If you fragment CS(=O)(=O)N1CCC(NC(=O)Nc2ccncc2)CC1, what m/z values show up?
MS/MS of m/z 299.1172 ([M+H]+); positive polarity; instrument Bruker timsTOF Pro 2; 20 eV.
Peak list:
strong (>30%): 95.061 [C5H7N2+] 121.040 [C6H5N2O+] 299.118 [C12H19N4O3S+]
medium (5-30%): 179.085 [C6H15N2O2S+]
weak (<5%): 162.059 [C6H12NO2S+]
CCS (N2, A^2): 168.3
